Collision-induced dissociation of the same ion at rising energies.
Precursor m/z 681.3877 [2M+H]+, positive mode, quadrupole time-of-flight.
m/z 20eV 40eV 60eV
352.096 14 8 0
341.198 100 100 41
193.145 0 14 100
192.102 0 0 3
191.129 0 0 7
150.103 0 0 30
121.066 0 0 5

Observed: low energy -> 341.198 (C19H25N4O2+) base peak; high energy -> 193.145 (C10H17N4+) base peak.
Major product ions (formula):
341.198 C19H25N4O2+; 193.145 C10H17N4+; 150.103 C8H12N3+
What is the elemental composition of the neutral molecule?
C19H24N4O2
Compound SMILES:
COc1cccc(CC(=O)N2CCN(c3ncc(C)c(C)n3)CC2)c1
